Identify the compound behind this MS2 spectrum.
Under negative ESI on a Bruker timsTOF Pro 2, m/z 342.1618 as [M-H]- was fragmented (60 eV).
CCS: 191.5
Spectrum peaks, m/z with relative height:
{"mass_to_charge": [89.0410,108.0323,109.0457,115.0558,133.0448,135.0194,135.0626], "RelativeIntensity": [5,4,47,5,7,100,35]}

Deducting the [M-H]- adduct from the precursor gives 342.1618 + 1.0073 = 343.1691 Da.
10 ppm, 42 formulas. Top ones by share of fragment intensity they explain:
C14H23ClFN7 +1.0 ppm, 100%
C19H22FN3O2 -1.5 ppm, 100%
C12H19F2N9O +3.0 ppm, 100%
Fragments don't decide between C19H22FN3O2 and C14H23ClFN7 here. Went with C19H22FN3O2 (-1.5 ppm, RDBE 10).
Product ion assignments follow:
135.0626 C9H8F-, loss of C10H13N3O2
135.0194 C6H3N2O2-, loss of C13H18FN
133.0448 C9H6F-, loss of C10H15N3O2
115.0558 C9H7-, loss of C10H14FN3O2
109.0457 C7H6F-, loss of C12H15N3O2
108.0323 C5H4N2O-, loss of C14H17FNO
Matched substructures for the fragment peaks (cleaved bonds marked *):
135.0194 *Oc1ncccc1NC(*)=O
109.0457 *Cc1cccc(F)c1
108.0323 *Nc1cccnc1O*
The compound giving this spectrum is 4-[(3-fluorophenyl)methyl]-N-(2-methoxypyridin-3-yl)piperidine-1-carboxamide, C19H22FN3O2, SMILES Fc1cccc(CC2CCN(C(=O)Nc3cccnc3OC)CC2)c1.
